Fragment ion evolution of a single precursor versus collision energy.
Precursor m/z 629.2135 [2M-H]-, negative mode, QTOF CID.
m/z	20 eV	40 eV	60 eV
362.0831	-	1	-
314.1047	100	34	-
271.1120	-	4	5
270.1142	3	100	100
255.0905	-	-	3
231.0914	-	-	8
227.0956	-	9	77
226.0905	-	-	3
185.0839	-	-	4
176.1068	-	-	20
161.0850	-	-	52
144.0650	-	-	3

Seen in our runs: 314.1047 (C17H16NO5-) tops the low-energy scan, 270.1142 (C16H16NO3-) tops the high-energy scan.
Q: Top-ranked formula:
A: C17H17NO5
Q: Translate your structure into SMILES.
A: COc1ccc2c(c1)CCCCN2C(=O)c1cc(C(=O)O)co1
Q: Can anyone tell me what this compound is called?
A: 5-(7-methoxy-2,3,4,5-tetrahydro-1H-1-benzazepine-1-carbonyl)furan-3-carboxylic acid
